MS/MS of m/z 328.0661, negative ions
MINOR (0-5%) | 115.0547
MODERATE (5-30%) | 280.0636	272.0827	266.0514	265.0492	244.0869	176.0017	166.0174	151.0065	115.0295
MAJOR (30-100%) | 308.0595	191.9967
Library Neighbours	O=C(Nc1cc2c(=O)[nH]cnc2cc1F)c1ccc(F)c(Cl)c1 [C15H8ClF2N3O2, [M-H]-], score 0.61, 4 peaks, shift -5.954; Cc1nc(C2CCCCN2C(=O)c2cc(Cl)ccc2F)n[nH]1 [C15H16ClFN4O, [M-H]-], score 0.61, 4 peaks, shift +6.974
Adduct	[M-H]-
Neutral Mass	329.0731
Candidate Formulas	C17H13ClFN3O (+0.8 ppm), C14H14ClF2N3O2 (-2.7 ppm), C16H18Cl2FNO (-4.8 ppm); 70 CHNOPSFCl formulas within 10 ppm
Formula	C17H13ClFN3O
Precursor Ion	C17H12ClFN3O-
Fragments	308.0595 C17H11ClN3O-, 280.0636 C16H11ClN3-, 272.0827 C17H10N3O-, 244.0869 C16H10N3-, 191.9967 C8H3ClN3O-, 176.0017 C8H3ClN3-, 166.0174 C7H5ClN3-, 115.0295 C7H3N2-
Smiles	O=C(Nc1nc2c(Cl)cccc2[nH]1)C1(c2ccccc2F)CC1
Instrument	Bruker timsTOF Pro 2
Collision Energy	40 eV
Ccs	190.3
